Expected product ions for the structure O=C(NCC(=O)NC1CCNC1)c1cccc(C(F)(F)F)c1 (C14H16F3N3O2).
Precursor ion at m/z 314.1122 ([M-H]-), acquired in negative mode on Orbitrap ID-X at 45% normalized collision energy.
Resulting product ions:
Strong (> 30 %) | 41.9980 [CNO-], 140.0820 [C6H10N3O-], 145.0261 [C7H4F3-], 162.0350, 168.0768, 202.0473
Medium (5–30 %) | 111.0555 [C5H7N2O-], 156.0317 [C9H4N2O-], 182.0411, 184.0368 [C9H5F3N-], 189.0156, 201.0228, 228.0266, 314.1106 [C14H15F3N3O2-]
Weak (≤ 5 %) | 125.0712 [C6H9N2O-], 164.0305 [C9H4F2N-]
